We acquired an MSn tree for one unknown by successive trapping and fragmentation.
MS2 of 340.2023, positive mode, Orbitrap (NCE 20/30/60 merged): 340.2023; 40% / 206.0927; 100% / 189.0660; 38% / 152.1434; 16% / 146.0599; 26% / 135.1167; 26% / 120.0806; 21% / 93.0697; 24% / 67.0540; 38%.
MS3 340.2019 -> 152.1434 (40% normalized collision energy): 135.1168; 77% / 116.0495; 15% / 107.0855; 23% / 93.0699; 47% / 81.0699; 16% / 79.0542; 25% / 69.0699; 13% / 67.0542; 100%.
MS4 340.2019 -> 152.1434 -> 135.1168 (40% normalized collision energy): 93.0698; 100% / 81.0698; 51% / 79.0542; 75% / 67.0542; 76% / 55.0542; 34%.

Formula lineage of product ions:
C20H26N3O2+ -(C10H8N2O2)-> C10H18N+ -(H3N)-> C10H15+
ADDUCT	[M+H]+
FORMULA	C20H25N3O2
SMILES	O=C(Nc1ccc2c(c1)C(=O)NCC2)NC1CC2CC1C1CCCC21
